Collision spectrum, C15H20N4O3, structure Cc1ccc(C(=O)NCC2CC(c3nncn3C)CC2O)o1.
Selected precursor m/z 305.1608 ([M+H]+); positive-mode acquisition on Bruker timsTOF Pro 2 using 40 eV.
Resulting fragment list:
strong (>30%): 109.029 [C6H5O2+] 162.103 [C9H12N3+]
medium (5-30%): 79.054 [C6H7+] 84.055 [C3H6N3+] 147.080 205.109 [C10H13N4O+]
weak (<5%): 146.072 [C8H8N3+] 186.092 [C12H12NO+]
Ion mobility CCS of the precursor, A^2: 171.7
